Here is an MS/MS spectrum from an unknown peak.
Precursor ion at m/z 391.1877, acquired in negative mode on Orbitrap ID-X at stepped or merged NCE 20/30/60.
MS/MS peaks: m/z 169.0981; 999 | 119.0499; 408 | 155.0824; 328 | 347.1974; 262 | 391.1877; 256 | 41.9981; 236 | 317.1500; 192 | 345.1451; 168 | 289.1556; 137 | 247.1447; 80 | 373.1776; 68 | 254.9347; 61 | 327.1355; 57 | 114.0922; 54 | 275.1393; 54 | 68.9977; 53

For [M-H]- the neutral molecule weighs 391.1877 + 1.0073 = 392.1950.
Note: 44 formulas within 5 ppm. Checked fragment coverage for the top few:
C20H28N2O6 +0.6 ppm, 96%
C13H28N8O4S -1.1 ppm, 96%
C18H30F2N2O3S +1.2 ppm, 94%
C14H29N6O5P +3.2 ppm, 96%
Coverage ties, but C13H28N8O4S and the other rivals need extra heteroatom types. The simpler C20H28N2O6 is right (+0.6 ppm; RDBE 8).
With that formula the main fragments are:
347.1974 C19H27N2O4-, loss of carbon dioxide (CO2)
169.0981 C8H13N2O2-, loss of C12H14O4
155.0824 C7H11N2O2-, loss of C13H16O4
119.0499 C8H7O-, loss of C12H20N2O5
41.9981 CNO-, loss of C19H27NO5; cyanate
Structural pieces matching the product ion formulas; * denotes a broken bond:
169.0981 *CNC(=O)C(CC(C)C)NC(*)=O
155.0824 *NC(=O)C(CC(C)C)NC(*)=O
119.0499 *CCc1ccc(O)cc1
The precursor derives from JPM-OEt (C20H28N2O6), SMILES C(Cc1ccc(O)cc1)NC(=O)C(CC(C)C)NC(=O)C1OC1C(=O)OCC.
